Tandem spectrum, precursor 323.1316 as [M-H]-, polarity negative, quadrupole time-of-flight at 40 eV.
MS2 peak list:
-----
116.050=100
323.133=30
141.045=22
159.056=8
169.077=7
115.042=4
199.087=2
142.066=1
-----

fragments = 159.056 C9H7N2O-, 141.045 C9H5N2-, 116.050 C8H6N-
formula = C18H17FN4O
rdbe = 12
groups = amide, aniline nitrogen, benzene ring, pyridine, indole, pyrrolidine, aryl fluoride
smiles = O=C(NC1CCN(c2ncccc2F)C1)c1ccc2[nH]ccc2c1
